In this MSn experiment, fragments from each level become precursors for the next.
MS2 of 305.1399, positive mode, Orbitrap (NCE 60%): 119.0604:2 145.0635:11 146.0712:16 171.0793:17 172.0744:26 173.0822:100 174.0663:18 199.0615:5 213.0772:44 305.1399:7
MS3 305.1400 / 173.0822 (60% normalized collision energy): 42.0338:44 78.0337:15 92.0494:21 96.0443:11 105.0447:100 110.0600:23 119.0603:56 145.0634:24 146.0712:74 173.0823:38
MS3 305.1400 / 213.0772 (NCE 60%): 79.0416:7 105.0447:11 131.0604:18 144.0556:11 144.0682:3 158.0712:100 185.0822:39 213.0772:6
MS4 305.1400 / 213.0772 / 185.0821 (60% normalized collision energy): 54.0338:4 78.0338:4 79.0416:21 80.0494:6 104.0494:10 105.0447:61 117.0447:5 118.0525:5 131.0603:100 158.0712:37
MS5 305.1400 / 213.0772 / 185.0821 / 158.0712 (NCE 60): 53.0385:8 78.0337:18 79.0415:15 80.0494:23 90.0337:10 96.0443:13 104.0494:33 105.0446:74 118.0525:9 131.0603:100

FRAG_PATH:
C18H17N4O+, minus C9H8O gives C9H9N4+
C18H17N4O+, minus C7H8 gives C11H9N4O+, minus CO gives C10H9N4+, minus CHN gives C9H8N3+
Question: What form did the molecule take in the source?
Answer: [M+H]+
Question: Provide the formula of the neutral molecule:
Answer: C18H16N4O
Question: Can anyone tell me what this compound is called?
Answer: 3-PHENYL-N-[2-(PYRIDIN-3-YL)PYRIMIDIN-5-YL]PROPANAMIDE
Question: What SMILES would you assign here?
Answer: O=C(CCc1ccccc1)Nc1cnc(-c2cccnc2)nc1
